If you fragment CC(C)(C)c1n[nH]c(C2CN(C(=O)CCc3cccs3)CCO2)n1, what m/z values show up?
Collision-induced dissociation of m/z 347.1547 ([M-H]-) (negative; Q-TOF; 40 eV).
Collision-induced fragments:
#MZ | height | Ion
209.1407 | 100 | C10H17N4O-
179.1302 | 15 | C9H15N4-
164.1066 | 4 | 
150.1036 | 5 | C8H12N3-
138.1038 | 6 | C7H12N3-
137.0967 | 3 | 
Ion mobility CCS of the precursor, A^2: 185.6
